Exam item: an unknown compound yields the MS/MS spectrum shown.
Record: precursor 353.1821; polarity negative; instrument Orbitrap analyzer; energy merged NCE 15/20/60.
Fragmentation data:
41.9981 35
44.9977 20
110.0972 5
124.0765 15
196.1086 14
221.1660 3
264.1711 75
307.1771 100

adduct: [M+HCOO]-
formula: C15H24N4O3
groups: urea, pyrimidine
smiles: CC(C)(C)n1cc(CNC(=O)NCC2CCC2)c(=O)[nH]c1=O
